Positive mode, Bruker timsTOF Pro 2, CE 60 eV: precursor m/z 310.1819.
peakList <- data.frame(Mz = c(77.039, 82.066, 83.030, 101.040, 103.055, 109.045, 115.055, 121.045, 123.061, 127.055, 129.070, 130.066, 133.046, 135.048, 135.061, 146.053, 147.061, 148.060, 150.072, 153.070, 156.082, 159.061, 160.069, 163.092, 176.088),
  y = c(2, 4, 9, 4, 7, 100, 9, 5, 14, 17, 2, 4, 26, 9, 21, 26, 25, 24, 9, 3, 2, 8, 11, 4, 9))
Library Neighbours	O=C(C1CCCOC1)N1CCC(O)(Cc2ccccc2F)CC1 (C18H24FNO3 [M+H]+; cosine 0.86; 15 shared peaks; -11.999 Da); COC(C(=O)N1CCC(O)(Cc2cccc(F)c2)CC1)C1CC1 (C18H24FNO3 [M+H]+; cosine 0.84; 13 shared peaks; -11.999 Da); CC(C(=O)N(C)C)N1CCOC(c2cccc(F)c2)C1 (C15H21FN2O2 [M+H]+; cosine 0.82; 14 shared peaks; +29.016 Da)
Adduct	[M+H]+
Candidate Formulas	C14H25F2NO4 (-1.8 ppm), C17H24FNO3 (+1.9 ppm), C20H23NO2 (+5.6 ppm), C10H27N7S2 (-7.5 ppm); 20 CHNOPSFCl formulas within 10 ppm
Formula	C17H24FNO3
Fragments	147.061 C10H8F+; 146.053 C10H7F+; 135.061 C9H8F+; 133.046 C9H6F+; 109.045 C7H6F+
Diagnostic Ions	109.045 = fluorobenzyl
Groups	amide; alcohol; benzene ring; piperidine; aryl fluoride
Smiles	CC(C)C(O)C(=O)N1CCC(O)(Cc2ccccc2F)CC1
